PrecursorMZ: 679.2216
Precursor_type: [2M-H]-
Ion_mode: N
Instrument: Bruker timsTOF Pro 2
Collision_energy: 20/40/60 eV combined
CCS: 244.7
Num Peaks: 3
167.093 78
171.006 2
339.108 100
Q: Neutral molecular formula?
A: C15H15F3N4O2
Q: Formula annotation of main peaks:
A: 167.093 C7H11N4O-
Q: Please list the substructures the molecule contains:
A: amide; benzene ring; piperidine; aryl fluoride
Q: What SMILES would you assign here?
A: O=C(Cc1cc(F)c(F)cc1F)N1CCCC(c2nc(=O)[nH][nH]2)C1
Q: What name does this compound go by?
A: 5-{1-[2-(2,4,5-trifluorophenyl)acetyl]piperidin-3-yl}-2,3-dihydro-1H-1,2,4-triazol-3-one
